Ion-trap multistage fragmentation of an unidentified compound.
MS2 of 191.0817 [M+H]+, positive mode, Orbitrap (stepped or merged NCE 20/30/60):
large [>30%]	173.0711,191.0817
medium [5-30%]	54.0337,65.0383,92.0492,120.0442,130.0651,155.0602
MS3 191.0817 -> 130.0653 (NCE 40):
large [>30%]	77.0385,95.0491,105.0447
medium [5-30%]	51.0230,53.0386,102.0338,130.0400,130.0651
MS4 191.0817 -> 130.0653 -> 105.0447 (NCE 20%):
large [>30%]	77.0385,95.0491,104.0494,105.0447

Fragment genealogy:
C10H11N2O2+ -(CH3NO2)-> C9H8N+
{"formula": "C10H10N2O2", "class": "Diazanaphthalenes / Benzodiazines", "np_class": "Alkaloids > Anthranilic acid alkaloids > Quinazoline alkaloids", "name": "Chrysogine", "smiles": "CC(O)c1nc(=O)c2ccccc2[nH]1", "reported_from": "Penicillium chrysogenum, Gibberella pulicaris, Fusarium roseum"}
